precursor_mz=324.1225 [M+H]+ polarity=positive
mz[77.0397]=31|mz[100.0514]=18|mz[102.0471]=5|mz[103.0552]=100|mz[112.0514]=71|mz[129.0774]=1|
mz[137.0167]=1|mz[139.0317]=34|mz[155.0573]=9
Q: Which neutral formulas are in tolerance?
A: C14H18ClN5O2 (+1.0 ppm), C11H21F4NO3S (-8.1 ppm), C14H23ClFNO2S (+9.3 ppm); 53 CHNOPSFCl formulas within 10 ppm
Q: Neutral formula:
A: C14H18ClN5O2
Q: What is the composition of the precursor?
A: C14H19ClN5O2+
Q: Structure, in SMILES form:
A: c1(=O)[nH]nc(CNC(=O)N(C)C(C)c2cccc(Cl)c2)n1C
Q: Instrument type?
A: Bruker timsTOF Pro 2
Q: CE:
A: 60 eV
Q: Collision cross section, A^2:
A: 175.7
